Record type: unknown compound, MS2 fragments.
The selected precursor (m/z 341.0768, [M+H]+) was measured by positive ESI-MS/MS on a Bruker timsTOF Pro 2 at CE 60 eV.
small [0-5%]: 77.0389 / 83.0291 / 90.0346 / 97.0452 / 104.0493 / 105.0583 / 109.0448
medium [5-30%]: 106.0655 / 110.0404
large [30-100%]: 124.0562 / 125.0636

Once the [M+H]+ adduct is accounted for, M = 341.0768 - 1.0073 = 340.0695 Da.
Taking C15H14F2N2O3S from the 113 candidates at 10 ppm (+0.6 ppm error, RDBE 9).
Candidate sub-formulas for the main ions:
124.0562 C7H7FN+, loss of C8H8FNO3S
110.0404 C6H5FN+, loss of C9H10FNO3S
106.0655 C7H8N+, loss of C8H7F2NO3S
104.0493 C7H6N+, loss of C8H9F2NO3S
Give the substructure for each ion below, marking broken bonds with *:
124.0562 *Nc1cc(C)ccc1F
106.0655 *Nc1cc(C)ccc1*
104.0493 *Nc1cc(C)ccc1*
Record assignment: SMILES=CC(=O)Nc1cc(S(=O)(=O)Nc2cc(C)ccc2F)ccc1F; formula=C15H14F2N2O3S
